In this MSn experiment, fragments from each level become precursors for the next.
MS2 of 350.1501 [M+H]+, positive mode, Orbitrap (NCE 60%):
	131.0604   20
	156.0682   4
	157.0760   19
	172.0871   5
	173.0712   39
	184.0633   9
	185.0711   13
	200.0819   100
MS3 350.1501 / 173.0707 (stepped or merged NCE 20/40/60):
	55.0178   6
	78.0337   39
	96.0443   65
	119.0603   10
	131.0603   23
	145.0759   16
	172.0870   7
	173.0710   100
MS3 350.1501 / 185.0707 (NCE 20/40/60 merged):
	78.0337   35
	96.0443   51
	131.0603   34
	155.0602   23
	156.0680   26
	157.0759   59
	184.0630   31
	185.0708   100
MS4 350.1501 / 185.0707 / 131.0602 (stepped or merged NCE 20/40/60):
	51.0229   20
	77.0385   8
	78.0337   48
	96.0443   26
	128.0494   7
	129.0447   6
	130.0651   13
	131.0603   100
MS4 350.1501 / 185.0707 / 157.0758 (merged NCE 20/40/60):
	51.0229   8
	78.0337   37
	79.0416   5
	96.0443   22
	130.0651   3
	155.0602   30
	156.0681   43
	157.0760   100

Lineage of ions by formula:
C20H20N3O3+, minus C10H11NO2 gives C10H9N2O+
C20H20N3O3+, minus C9H11NO2 gives C11H9N2O+, minus C3H2O gives C8H7N2+
C20H20N3O3+, minus C9H11NO2 gives C11H9N2O+, minus CO gives C10H9N2+
What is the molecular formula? C20H19N3O3. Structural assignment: CC(Oc1ccccc1)C(=O)N1CCc2nc3ccccn3c(=O)c2C1.
